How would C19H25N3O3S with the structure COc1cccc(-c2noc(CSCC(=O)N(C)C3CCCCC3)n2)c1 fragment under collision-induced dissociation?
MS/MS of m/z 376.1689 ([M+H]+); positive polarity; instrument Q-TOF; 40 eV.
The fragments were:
**strong, over 30%** 118.033
**medium, 5 to 30%** 83.086 104.017 112.112 134.061 149.071 178.033 186.095 200.111
**weak, up to 5%** 76.022 146.028
